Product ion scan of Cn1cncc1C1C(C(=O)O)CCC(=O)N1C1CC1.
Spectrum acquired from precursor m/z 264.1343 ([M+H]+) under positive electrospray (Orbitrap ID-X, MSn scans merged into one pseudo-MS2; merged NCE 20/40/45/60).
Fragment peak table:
(42.0337,5)
(82.0285,7)
(82.0648,4)
(83.0600,100)
(96.0805,5)
(110.0598,5)
(125.0707,7)
(264.1340,99)
